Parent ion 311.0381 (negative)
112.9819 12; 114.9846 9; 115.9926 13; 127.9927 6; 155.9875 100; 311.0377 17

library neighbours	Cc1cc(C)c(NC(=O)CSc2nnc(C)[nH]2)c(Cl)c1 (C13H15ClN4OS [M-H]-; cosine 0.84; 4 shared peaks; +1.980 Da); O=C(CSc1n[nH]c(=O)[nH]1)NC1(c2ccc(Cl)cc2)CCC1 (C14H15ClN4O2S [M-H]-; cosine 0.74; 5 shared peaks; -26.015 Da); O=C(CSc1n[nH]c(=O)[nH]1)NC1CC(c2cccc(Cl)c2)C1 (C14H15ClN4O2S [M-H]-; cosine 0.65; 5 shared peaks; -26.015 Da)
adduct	[M-H]-
candidate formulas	C7H16ClF3N4S2 (-1.0 ppm), C12H13ClN4O2S (+1.9 ppm), C8H3F3N10O (+3.3 ppm); 83 CHNOPSFCl formulas within 10 ppm
formula	C12H13ClN4O2S
fragments	155.9875 C4H2N3O2S-; 115.9926 C2H2N3OS-; 112.9819 C3HN2OS-
smiles	CN(Cc1ccc(Cl)cc1)C(=O)CSc1n[nH]c(=O)[nH]1
instrument	Bruker timsTOF Pro 2
collision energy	20 eV
ccs	170.6
